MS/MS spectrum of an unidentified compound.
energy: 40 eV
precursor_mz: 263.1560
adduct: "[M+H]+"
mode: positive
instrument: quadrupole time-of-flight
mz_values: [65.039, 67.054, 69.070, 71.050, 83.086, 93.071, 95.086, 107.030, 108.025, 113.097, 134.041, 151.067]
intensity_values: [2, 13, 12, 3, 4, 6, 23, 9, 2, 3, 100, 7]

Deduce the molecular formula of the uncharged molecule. C15H19FN2O
Compound: 2-fluoro-5-({[1-(oxan-4-yl)ethyl]amino}methyl)benzonitrile
Candidate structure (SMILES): c1cc(CNC(C)C2CCOCC2)cc(C#N)c1F
